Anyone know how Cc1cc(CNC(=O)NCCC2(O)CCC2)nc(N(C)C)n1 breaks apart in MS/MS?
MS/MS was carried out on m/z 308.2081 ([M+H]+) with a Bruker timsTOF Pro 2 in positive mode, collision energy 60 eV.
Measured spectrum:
tall (30-100%): m/z 150.103 [C8H12N3+]
medium (5-30%): m/z 71.061 [C3H7N2+] 80.050 [C5H6N+] 82.065 [C5H8N+] 92.050 [C6H6N+] 94.066 [C6H8N+] 95.061 [C5H7N2+] 107.061 [C6H7N2+] 109.077 [C6H9N2+] 121.076 [C7H9N2+] 123.092 [C7H11N2+] 134.072 [C7H8N3+] 135.080 138.103 [C7H12N3+] 193.109 [C9H13N4O+]
short (0-5%): m/z 77.039 [C6H5+]
